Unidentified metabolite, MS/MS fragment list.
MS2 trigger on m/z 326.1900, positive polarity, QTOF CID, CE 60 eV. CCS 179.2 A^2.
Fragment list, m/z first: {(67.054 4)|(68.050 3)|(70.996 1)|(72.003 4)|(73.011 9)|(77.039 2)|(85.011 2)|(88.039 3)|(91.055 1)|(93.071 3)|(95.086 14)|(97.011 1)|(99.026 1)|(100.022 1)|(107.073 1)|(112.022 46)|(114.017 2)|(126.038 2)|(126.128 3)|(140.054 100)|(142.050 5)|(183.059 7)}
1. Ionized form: [M+H]+
2. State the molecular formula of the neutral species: C16H27N3O2S
3. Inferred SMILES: Cc1csc(CCCNC(=O)N(C)CC2CCCCC2O)n1
